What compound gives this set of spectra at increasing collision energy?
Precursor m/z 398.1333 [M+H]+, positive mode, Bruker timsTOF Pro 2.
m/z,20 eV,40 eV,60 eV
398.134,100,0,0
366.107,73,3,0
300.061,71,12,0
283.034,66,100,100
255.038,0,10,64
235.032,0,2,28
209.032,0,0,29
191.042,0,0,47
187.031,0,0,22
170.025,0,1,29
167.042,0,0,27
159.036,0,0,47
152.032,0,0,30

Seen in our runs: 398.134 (C18H19F3N3O4+) tops the low-energy scan, 283.034 (C12H6F3N2O3+) tops the high-energy scan.
- Which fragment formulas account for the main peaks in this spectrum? 366.107 C17H15F3N3O3+; 300.061 C12H9F3N3O3+; 283.034 C12H6F3N2O3+; 255.038 C11H6F3N2O2+; 235.032 C11H5F2N2O2+; 209.032 C10H4F3N2+
- Predicted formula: C18H18F3N3O4
- What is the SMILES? COCC(NC(=O)c1ccc(-n2ncc(C(=O)O)c2C(F)(F)F)cc1)C1CC1
